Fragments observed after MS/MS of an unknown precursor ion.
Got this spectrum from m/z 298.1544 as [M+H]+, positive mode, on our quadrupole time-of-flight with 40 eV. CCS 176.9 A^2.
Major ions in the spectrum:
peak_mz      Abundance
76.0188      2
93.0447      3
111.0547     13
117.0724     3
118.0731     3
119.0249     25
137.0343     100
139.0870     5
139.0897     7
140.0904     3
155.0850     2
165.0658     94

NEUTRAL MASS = 297.1477
PRECURSOR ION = C17H20N3O2+
FRAGMENTS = 165.0658 C8H9N2O2+, 137.0343 C6H5N2O2+, 119.0249 C6H3N2O+
FORMULA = C17H19N3O2
RDBE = 10
GROUPS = urea; benzene ring; pyridine
SMILES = CCn1cc(NC(=O)NC2Cc3ccccc3C2)ccc1=O
NAME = 3-(2,3-dihydro-1H-inden-2-yl)-1-(1-ethyl-6-oxo-1,6-dihydropyridin-3-yl)urea
